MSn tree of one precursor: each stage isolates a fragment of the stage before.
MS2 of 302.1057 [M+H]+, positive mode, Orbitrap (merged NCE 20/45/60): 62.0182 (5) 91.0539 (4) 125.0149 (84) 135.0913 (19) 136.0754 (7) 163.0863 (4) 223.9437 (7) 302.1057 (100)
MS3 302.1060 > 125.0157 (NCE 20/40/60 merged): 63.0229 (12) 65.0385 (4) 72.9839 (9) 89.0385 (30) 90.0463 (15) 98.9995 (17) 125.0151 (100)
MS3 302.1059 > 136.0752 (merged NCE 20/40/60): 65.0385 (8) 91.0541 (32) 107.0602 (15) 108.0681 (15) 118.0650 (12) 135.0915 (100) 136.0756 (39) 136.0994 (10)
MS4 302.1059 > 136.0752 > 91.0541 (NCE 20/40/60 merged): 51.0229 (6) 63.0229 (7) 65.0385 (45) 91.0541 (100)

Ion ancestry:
C16H17ClN3O+ -(C9H11N3O)-> C7H6Cl+
C16H17ClN3O+ -(C8H7ClN2)-> C8H10NO+ -(CH3NO)-> C7H7+
Molecular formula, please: C16H16ClN3O. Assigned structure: O=C(NCc1ccccc1Cl)c1cc2c(nn1)CCCC2.
